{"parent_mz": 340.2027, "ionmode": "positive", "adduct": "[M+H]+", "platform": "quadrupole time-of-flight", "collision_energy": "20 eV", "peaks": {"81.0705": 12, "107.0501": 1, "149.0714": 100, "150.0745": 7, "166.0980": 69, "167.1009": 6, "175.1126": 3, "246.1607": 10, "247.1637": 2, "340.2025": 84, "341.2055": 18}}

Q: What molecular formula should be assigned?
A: C20H25N3O2
Q: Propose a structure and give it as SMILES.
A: O=C(NC1CCC(Oc2ccccc2)CC1)c1cc2n(n1)CCCC2
